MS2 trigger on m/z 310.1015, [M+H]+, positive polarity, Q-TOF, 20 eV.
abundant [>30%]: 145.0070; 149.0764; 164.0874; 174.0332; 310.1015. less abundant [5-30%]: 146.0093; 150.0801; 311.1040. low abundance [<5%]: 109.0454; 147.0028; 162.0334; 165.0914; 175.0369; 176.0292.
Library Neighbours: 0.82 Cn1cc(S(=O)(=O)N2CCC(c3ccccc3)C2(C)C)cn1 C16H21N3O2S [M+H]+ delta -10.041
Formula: C14H16FN3O2S
Smiles: C1(c2cccc(F)c2)CCN(S(=O)(=O)c2cnn(C)c2)C1
Name: 4-{[3-(3-fluorophenyl)pyrrolidin-1-yl]sulfonyl}-1-methyl-1H-pyrazole
